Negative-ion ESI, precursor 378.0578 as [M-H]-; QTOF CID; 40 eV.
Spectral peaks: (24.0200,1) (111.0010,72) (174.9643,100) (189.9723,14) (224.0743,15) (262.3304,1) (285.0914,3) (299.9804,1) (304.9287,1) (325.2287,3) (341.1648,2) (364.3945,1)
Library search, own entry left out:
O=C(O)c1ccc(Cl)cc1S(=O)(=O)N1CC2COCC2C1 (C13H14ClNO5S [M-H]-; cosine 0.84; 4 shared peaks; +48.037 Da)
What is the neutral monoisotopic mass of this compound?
379.0645
What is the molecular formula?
C18H18ClNO4S
Which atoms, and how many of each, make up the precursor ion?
C18H17ClNO4S-
Annotated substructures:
carboxylic acid; sulfonamide; benzene ring; piperidine; aryl chloride
Best-matching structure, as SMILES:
O=C(O)C1(c2ccccc2)CCN(S(=O)(=O)c2cccc(Cl)c2)CC1
